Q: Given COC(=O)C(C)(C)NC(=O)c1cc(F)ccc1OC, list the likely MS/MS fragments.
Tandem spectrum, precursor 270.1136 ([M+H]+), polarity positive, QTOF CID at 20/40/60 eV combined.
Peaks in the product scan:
Large: 153.0359
Medium: 95.0297; 110.0167; 138.0119; 210.0936
Small: 75.0236; 82.0219; 97.0454
